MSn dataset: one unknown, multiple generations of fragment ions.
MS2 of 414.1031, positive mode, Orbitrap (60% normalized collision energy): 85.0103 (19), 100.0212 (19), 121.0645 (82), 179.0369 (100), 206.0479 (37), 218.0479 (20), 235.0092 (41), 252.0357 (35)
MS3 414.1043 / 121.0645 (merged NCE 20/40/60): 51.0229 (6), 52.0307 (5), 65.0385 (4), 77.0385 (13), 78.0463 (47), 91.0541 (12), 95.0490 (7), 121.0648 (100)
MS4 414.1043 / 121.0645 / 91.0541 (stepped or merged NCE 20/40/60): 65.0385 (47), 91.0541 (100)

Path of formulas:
C21H21ClN3O2S+, minus C13H12ClN3OS gives C8H9O+, minus CH2O gives C7H7+
Q: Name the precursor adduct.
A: [M+H]+
Q: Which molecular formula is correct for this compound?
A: C21H20ClN3O2S
Q: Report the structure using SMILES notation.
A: COc1ccc(CCC(=O)Nc2c3c(nn2-c2ccc(Cl)cc2)CSC3)cc1
